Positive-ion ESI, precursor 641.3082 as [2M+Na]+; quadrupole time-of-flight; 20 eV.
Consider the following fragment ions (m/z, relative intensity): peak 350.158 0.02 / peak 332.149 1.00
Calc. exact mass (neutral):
309.1590
Determine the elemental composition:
C17H19N5O
The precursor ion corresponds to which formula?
C34H38N10NaO2+
